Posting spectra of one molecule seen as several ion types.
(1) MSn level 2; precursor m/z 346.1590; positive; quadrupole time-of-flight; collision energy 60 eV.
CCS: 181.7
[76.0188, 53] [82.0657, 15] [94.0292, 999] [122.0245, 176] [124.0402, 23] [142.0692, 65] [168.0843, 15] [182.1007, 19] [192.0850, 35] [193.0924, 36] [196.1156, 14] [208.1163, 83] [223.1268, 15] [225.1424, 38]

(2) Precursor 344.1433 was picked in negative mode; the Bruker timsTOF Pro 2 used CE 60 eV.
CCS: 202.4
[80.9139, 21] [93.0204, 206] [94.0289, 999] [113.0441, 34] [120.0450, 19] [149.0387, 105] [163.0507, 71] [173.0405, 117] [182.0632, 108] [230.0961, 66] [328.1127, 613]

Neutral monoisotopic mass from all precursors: 345.1517 from 346.1590 as [M+H]+, 345.1506 from 344.1433 as [M-H]-.
1. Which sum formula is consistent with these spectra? C18H23N3O2S
2. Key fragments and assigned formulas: from the [M-H]- precursor, 328.1127 C17H18N3O2S-, 163.0507 C8H7N2O2-, 94.0289 C5H4NO-, 93.0204 C5H3NO-
3. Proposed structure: CC(C)(C)c1csc(C2CCN(C(=O)c3cncc(O)c3)CC2)n1
4. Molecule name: 5-[4-(4-tert-butyl-1,3-thiazol-2-yl)piperidine-1-carbonyl]pyridin-3-ol
